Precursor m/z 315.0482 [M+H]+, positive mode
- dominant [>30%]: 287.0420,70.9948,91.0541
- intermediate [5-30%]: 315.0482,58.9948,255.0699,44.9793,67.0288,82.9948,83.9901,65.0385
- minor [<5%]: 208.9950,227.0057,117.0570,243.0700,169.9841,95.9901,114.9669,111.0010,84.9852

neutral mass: 314.0408
formula: C13H10N6S2
fragments: 91.0541 C7H7+, 83.9901 C3H2NS+
rdbe: 12
smiles: Cc1nnsc1-c1nn2c(Cc3ccccc3)nnc2s1
instrument: Orbitrap ID-X, MSn scans merged into one pseudo-MS2
collision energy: stepped or merged NCE 15/20/40/60
